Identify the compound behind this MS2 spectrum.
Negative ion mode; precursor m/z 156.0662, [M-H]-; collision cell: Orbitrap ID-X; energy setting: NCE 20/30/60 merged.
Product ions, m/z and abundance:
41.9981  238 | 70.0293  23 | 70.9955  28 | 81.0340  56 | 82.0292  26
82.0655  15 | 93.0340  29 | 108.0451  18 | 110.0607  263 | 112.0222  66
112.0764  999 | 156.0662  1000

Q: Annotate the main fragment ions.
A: 112.0764 C6H10NO-; 110.0607 C6H8NO-; 81.0340 C5H5O-; 41.9981 CNO-
Q: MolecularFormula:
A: C7H11NO3
Q: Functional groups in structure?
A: carboxylic acid, lactam
Q: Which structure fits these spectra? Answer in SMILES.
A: OC(=O)CC1CCC(=O)NC1
Q: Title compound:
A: 2-(6-oxopiperidin-3-yl)acetic acid
